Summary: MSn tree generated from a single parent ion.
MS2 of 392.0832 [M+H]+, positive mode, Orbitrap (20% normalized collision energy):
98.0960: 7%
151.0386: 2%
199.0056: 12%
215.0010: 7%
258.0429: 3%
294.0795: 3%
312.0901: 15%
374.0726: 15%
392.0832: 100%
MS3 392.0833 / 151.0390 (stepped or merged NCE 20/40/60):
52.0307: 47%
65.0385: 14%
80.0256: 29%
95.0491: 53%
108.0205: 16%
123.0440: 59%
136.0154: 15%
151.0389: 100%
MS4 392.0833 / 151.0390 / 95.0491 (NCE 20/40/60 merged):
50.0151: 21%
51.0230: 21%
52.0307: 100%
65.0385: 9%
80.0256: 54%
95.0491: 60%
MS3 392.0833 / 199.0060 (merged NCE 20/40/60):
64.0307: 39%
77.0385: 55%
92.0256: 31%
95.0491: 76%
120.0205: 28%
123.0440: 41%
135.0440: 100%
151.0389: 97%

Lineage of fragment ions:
C15H22NO7S2+, minus C7H15NO4S2 gives C8H7O3+, minus C2O2 gives C6H7O+
C15H22NO7S2+, minus C7H15NO3S gives C8H7O4S+
FORMULA: C15H21NO7S2
SMILES: COc1ccc(S(=O)(=O)N2CCCC(S(C)(=O)=O)CC2)cc1C(=O)O
